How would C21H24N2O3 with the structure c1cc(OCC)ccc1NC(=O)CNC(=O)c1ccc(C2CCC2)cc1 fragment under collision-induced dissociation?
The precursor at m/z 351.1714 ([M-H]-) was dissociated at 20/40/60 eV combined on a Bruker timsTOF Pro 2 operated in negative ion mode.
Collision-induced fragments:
351.1697 = 100 <C21H23N2O3->
107.0369 = 66 <C6H5NO->
134.0246 = 43 <C7H4NO2->
118.0299 = 8 <C7H4NO->
322.1319 = 4 <C19H18N2O3->
CCS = 212.4
